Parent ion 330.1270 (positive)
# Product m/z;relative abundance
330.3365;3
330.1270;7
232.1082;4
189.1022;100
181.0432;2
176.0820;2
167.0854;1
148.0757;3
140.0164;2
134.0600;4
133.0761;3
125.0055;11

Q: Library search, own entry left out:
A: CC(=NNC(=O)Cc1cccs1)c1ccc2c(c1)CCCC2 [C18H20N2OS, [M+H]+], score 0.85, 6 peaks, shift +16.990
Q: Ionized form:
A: [M+H]+
Q: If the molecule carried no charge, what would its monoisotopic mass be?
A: 329.1198
Q: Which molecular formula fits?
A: C17H19N3O2S
Q: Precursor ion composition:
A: C17H20N3O2S+
Q: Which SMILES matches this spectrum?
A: CCC(=O)Nc1ccc(C(C)=NNC(=O)c2ccc(C)s2)cc1
Q: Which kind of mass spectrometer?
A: Orbitrap ID-X
Q: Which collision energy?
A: NCE 30
